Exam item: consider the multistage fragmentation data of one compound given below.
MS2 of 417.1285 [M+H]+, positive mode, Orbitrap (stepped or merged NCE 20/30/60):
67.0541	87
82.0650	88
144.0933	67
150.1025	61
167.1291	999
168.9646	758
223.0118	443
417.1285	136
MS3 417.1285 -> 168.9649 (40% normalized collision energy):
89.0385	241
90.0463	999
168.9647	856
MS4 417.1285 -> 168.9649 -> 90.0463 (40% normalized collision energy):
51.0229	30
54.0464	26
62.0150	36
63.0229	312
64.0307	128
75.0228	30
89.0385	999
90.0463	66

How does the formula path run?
C20H26BrN4O+ -(C13H20N4O)-> C7H6Br+
FORMULA: C20H25BrN4O
SMILES: Cn1cnnc1C1CCN(C(=O)C2(c3cccc(Br)c3)CCCC2)CC1
